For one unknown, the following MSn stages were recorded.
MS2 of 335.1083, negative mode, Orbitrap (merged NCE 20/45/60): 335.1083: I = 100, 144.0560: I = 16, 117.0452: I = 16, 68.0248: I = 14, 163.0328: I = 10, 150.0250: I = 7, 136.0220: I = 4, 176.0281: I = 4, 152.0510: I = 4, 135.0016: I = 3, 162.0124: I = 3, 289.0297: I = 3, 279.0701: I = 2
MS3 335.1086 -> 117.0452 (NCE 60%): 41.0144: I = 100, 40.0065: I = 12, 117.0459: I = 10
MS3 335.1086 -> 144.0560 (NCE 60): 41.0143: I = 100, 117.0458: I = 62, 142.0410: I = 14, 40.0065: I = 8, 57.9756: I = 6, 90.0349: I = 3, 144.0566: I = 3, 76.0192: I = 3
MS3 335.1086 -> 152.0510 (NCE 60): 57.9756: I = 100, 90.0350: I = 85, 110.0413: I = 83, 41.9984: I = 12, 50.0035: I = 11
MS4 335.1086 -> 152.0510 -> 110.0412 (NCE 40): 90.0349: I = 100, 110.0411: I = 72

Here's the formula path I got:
C17H15N6S- -(C9H9N3S)-> C8H6N3-
ADDUCT: [M-H]-
FORMULA: C17H16N6S
SMILES: CCc1cc2c(NCc3ccc(-n4cncn4)cc3)ncnc2s1
